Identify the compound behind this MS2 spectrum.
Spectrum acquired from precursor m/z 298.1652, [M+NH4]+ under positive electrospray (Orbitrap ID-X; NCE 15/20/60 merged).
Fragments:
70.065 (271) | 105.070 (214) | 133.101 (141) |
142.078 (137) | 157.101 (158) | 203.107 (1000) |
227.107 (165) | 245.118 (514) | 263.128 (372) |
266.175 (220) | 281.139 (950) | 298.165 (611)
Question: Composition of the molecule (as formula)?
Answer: C15H20O5
Question: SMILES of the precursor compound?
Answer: C=C1C(=O)OC2C1CCC(C)C1(CCC(=O)O1)C2(C)O
